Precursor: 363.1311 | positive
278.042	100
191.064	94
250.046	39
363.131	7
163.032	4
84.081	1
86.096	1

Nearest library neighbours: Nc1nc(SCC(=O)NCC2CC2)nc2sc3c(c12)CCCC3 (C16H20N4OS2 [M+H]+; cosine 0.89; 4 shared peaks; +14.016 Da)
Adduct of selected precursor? [M+H]+
Candidate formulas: C17H22N4OS2 (+0.9 ppm), C14H23N2O7P (-1.3 ppm), C15H23ClN2O6 (-1.8 ppm), C12H26O10S (-2.3 ppm); 53 CHNOPSFCl formulas within 5 ppm
What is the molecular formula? C17H22N4OS2
What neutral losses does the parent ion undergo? C5H11N (piperidine) to 278.042
Predicted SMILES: Nc1nc(SCC(=O)N2CCCCC2)nc2sc3c(c12)CCCC3
Which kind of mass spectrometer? Orbitrap ID-X
CE: merged NCE 15/20/60
